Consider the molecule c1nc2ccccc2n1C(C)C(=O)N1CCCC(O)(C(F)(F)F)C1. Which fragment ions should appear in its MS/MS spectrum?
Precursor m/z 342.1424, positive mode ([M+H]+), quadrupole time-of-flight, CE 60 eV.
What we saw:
# big peaks
150.054	196.095 [C8H13F3NO+]
# mid-size peaks
80.050	103.036 [C5H5F2+]	115.036 [C3H6F3O+]	119.061	124.038 [C4H5F3N+]	130.047	152.069	168.064 [C6H9F3NO+]	170.080 [C6H11F3NO+]	178.085 [C8H11F3N+]
